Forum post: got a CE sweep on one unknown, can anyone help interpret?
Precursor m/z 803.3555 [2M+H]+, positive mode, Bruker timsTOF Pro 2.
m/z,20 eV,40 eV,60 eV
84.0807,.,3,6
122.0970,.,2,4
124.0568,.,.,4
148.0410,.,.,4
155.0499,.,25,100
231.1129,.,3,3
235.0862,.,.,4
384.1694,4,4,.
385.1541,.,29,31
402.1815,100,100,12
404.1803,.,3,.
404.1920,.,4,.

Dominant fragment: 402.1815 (C24H24N3O3+) at low energy, 155.0499 (C11H7O+) at high energy.
Write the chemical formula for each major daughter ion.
402.1815 C24H24N3O3+, 385.1541 C24H21N2O3+, 155.0499 C11H7O+
Which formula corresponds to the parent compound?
C24H23N3O3
Deduced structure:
C1CC(NC(=O)c2ccc3ccccc3c2)CN(C(=O)c2ccc(C(N)=O)cc2)C1
